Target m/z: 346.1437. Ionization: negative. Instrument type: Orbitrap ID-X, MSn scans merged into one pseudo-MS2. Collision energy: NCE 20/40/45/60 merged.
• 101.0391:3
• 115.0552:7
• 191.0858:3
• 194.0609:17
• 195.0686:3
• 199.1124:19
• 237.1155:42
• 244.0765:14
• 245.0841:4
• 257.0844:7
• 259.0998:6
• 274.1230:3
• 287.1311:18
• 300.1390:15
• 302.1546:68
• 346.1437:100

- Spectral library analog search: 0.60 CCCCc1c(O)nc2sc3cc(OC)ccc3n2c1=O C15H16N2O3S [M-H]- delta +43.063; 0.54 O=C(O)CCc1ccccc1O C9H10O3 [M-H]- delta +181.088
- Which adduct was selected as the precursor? [M-H]-
- Elemental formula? C22H21NO3
- Precursor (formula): C22H20NO3-
- What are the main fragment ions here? 302.1546 C21H20NO-, 287.1311 C20H17NO-, 237.1155 C16H15NO-
- Write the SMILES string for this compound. CCCCc1c(O)[nH]c(-c2ccccc2)c(C(=O)c2ccccc2)c1=O
